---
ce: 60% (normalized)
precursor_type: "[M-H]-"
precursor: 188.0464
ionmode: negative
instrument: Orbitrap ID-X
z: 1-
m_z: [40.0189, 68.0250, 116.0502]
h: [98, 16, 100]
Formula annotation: C9H7N3O2. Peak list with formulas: 68.0250 C2H2N3-. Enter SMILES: O=C(O)c1ccccc1-n1ccnn1. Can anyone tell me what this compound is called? 2-(1H-1,2,3-TRIAZOL-1-YL)BENZOIC ACID.
